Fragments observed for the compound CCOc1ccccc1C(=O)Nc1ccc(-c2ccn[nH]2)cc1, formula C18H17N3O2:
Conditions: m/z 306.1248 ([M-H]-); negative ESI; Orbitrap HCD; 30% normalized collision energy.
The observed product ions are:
158.072 93 C9H8N3-
184.051 88
278.094 999 C16H12N3O2-
306.125 90 C18H16N3O2-
